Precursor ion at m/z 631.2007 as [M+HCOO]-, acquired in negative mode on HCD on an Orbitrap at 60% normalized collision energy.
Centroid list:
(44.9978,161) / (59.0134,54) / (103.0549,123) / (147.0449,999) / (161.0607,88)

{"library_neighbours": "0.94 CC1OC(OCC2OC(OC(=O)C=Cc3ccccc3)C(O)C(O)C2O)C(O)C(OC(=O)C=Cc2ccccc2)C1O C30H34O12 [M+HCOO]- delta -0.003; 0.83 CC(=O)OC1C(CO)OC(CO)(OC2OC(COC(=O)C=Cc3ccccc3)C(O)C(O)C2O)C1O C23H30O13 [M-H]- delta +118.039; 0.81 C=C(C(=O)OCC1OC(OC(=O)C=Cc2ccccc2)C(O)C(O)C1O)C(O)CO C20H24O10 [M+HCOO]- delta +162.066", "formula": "C30H34O12", "diagnostic_ions": "59.0134 = acetate or sugar cross-ring ion", "class": "Cinnamic acids and derivatives / Cinnamic acid esters", "smiles": "C(=CC(=O)OC1OC(COC2OC(C)C(O)C(O)C2OC(=O)C=Cc2ccccc2)C(O)C(O)C1O)c1ccccc1"}
